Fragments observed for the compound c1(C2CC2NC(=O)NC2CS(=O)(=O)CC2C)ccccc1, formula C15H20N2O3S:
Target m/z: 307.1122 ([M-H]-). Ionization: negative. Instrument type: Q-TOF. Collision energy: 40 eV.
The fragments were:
tall, 30-100%:
78.9871 [CH3O2S-], 110.0611 [C6H8NO-], 130.0661 [C9H8N-]
medium, 5-30%:
63.9637 [O2S-], 158.0601 [C10H8NO-]
short, 0-5%:
95.0360 [C5H5NO-]
Ion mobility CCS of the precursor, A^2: 174.0
